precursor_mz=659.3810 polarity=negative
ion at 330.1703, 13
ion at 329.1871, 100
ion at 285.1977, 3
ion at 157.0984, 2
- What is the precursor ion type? [2M-H]-
- Which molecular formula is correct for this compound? C19H26N2O3
- Assign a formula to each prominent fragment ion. 329.1871 C19H25N2O3-
- Structure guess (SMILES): O=C(O)CN1CCC(NC(=O)CC2CCCc3ccccc32)CC1
- MS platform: Bruker timsTOF Pro 2
- Energy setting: stepped 20/40/60 eV
- Collision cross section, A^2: 256.7
